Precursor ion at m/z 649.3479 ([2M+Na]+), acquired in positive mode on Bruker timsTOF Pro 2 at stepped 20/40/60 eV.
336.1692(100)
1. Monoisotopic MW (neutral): 313.1790
2. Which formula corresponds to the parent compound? C18H23N3O2
3. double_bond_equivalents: 9
